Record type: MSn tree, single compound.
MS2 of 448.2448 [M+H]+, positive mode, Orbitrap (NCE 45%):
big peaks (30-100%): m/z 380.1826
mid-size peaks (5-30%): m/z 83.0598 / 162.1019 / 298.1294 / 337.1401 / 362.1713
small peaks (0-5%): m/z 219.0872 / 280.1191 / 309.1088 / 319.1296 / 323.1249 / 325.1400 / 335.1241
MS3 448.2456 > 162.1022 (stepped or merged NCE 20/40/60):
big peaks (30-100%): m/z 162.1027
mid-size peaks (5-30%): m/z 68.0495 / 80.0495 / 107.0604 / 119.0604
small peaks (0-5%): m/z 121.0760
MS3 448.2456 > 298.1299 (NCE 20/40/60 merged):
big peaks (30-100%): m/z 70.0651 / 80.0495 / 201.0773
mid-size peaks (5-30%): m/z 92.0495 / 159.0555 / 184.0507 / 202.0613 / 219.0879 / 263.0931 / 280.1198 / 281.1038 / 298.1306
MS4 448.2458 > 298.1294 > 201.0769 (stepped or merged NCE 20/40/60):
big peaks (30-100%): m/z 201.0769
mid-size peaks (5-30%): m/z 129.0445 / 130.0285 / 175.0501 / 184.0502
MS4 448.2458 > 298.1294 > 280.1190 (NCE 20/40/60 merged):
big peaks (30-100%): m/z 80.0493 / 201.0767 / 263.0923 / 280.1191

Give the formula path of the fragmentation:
C24H30N7O2+ -(C15H18N4O2)-> C9H12N3+
1. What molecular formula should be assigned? C24H29N7O2
2. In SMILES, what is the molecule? CC(=O)c1c(C)c2cnc(Nc3ccc(N4CCNCC4)cn3)nc2n(C2CCCC2)c1=O
3. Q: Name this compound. Palbociclib
